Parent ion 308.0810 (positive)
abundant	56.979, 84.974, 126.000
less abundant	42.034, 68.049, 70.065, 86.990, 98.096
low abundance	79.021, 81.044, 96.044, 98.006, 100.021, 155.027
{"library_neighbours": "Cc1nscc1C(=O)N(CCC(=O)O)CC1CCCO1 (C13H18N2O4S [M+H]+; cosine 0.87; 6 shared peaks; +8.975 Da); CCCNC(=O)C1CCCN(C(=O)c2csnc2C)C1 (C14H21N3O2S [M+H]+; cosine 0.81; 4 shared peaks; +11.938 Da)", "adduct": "[M+H]+", "formula": "C12H13N5O3S", "precursor_ion": "C12H14N5O3S+", "diagnostic_ions": "70.065 = pyrrolinium (proline/pyrrolidine immonium)", "smiles": "n1scc(C(=O)N2CCC(n3cc(C(=O)O)nn3)C2)c1C", "instrument": "Orbitrap ID-X", "collision_energy": "NCE 60%"}
